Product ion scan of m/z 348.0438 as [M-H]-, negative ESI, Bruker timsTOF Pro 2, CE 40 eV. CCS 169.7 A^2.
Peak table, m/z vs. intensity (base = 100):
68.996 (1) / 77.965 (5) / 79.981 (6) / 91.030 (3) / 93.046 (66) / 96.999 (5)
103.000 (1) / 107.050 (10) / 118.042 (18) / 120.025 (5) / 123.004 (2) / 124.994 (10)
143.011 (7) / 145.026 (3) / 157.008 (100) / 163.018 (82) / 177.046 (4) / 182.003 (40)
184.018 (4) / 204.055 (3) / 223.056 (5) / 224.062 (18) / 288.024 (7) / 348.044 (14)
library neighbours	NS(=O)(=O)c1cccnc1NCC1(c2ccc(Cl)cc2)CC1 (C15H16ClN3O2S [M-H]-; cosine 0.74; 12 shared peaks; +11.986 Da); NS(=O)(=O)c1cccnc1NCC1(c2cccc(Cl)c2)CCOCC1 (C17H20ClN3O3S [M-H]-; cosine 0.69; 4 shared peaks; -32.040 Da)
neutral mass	349.0508
formula	C13H11F4N3O2S
precursor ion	C13H10F4N3O2S-
fragments	163.018 C7H3F4-; 157.008 C5H5N2O2S-; 124.994 C5H3NOS-
name	2-({[4-fluoro-2-(trifluoromethyl)phenyl]methyl}amino)pyridine-3-sulfonamide
smiles	NS(=O)(=O)c1cccnc1NCc1ccc(F)cc1C(F)(F)F
